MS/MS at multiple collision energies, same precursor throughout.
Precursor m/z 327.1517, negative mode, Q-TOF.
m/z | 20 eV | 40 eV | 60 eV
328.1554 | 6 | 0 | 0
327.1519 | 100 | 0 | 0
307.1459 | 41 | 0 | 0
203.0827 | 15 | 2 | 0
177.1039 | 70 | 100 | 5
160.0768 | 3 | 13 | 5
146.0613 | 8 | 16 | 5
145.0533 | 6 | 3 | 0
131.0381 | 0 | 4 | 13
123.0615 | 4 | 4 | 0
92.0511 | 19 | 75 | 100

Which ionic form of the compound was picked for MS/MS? [M-H]-. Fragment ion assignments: 307.1459 C19H19N2O2-; 203.0827 C11H11N2O2-; 177.1039 C10H13N2O-; 160.0768 C10H10NO-; 146.0613 C9H8NO-; 131.0381 C8H5NO-. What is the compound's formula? C19H21FN2O2. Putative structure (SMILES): N(C(=O)C(C)(C)NC(=O)C(C)c1ccccc1F)c1ccccc1.
